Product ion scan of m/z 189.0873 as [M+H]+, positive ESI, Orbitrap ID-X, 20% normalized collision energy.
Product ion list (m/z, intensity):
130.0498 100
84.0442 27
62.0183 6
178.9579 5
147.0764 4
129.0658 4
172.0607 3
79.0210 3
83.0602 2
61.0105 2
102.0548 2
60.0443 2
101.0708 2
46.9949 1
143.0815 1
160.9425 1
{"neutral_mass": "188.0797", "fragments": "147.0764 C5H11N2O3+, 130.0498 C5H8NO3+, 84.0442 C4H6NO+", "neutral_losses": "C2H2O (ketene) to 147.0764", "formula": "C7H12N2O4", "rdbe": "3", "np_class": "Amino acids and Peptides; Small peptides", "smiles": "C(CCC(N)=O)(NC(C)=O)C(=O)O", "name": "N-Acetyl-L-glutamine", "reported_from": "Caenorhabditis elegans"}
